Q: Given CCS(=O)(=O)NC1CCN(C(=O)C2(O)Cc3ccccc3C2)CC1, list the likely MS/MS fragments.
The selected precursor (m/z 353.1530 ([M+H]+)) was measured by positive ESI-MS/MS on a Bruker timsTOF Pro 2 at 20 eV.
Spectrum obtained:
mass/charge	I
353.152	0.340
219.080	1.000
193.101	0.159
176.074	0.037
143.050	0.122
133.066	0.039
127.086	0.040
84.082	0.047
CCS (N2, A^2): 184.2
